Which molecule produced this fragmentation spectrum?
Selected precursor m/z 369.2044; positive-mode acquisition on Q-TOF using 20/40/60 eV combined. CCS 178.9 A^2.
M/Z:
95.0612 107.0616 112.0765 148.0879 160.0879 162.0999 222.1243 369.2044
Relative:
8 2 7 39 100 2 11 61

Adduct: [M+H]+
Formula: C19H24N6O2
Smiles: Cc1cc(C)n2c(CN3CCOC(C)C3c3nc(C4CC4)no3)cnc2n1
